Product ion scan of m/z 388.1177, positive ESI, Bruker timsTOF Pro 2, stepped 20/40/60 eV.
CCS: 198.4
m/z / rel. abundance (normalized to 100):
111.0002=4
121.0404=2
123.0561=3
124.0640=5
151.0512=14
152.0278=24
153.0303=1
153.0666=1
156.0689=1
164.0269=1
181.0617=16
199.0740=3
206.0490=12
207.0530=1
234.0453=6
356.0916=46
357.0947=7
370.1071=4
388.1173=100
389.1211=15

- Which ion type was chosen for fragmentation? [M+H]+
- Monoisotopic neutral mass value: 387.1098
- Best-matching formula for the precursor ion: C18H19ClN5O3+
- m/z 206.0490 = C10H9ClN3+
- What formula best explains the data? C18H18ClN5O3
- Detected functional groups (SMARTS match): amide; methoxy; benzene ring; pyrazole; aryl chloride
- Annotated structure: COCCn1nc(C(=O)Nc2cnn(-c3cccc(Cl)c3)c2C)ccc1=O
